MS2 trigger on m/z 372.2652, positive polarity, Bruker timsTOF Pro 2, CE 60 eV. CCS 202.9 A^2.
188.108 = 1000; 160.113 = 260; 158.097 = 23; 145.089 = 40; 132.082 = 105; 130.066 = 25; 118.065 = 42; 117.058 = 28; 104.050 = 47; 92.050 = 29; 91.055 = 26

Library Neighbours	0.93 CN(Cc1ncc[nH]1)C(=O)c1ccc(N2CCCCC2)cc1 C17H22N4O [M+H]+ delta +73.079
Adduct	[M+H]+
Formula	C22H33N3O2
Precursor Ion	C22H34N3O2+
Fragments	188.108 C12H14NO+; 160.113 C11H14N+; 132.082 C9H10N+; 118.065 C8H8N+; 104.050 C7H6N+
Smiles	C(C1CCOCC1)N1CCN(C(=O)c2ccc(N3CCCCC3)cc2)CC1
